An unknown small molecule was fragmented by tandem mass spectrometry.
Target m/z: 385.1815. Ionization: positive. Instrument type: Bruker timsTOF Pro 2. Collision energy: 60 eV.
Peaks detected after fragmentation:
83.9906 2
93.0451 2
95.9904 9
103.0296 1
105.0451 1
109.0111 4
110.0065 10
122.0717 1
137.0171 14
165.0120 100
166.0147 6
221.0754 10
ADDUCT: [M+H]+
FORMULA: C19H24N6OS
SMILES: C(C(C)C)n1nc(C)c2cc(C(=O)N3CCN(c4ncccn4)CC3)sc21
